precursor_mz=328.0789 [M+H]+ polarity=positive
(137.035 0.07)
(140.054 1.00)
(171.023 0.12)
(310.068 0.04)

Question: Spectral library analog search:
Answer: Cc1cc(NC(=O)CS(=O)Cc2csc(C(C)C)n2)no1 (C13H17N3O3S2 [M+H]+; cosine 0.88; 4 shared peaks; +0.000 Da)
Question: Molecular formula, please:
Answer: C13H17N3O3S2
Question: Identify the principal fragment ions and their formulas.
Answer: 310.068 C13H16N3O2S2+, 171.023 C6H7N2O2S+, 140.054 C7H10NS+, 137.035 C6H5N2O2+
Question: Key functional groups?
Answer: amide; thiazole
Question: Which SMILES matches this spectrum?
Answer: CCCc1nc(CS(=O)CC(=O)Nc2cc(C)on2)cs1
Question: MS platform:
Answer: Bruker timsTOF Pro 2
Question: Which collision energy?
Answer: 20 eV
Question: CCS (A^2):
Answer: 168.3
